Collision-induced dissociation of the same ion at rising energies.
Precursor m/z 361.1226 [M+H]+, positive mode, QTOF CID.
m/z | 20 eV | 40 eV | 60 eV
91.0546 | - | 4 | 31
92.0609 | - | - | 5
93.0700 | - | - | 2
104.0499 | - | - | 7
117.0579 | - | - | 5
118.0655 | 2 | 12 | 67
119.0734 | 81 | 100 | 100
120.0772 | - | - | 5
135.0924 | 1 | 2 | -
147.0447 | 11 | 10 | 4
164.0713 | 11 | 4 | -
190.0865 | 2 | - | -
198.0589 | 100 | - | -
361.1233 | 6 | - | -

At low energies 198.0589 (C9H12NO2S+) dominates the spectrum; 119.0734 (C8H9N+) does so at high energies.
{"fragments": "198.0589 C9H12NO2S+; 164.0713 C9H10NO2+; 147.0447 C9H7O2+; 119.0734 C8H9N+; 118.0655 C8H8N+; 91.0546 C7H7+", "formula": "C18H20N2O4S", "smiles": "CC(NC(=O)c1ccc2c(c1)COC2)c1ccccc1NS(C)(=O)=O", "name": "N-[1-(2-methanesulfonamidophenyl)ethyl]-1,3-dihydro-2-benzofuran-5-carboxamide"}
